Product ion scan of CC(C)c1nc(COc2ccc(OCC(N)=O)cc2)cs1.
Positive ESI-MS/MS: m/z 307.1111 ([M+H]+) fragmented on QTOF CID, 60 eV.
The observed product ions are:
70.996 (1000) | 91.055 (42) C7H7+ | 98.006 (100) C4H4NS+ | 108.081 (71) C7H10N+ | 126.038 (515) C6H8NS+ | 140.054 (351) C7H10NS+ | 141.061 (291) C7H11NS+ | 147.044 (114) C9H7O2+
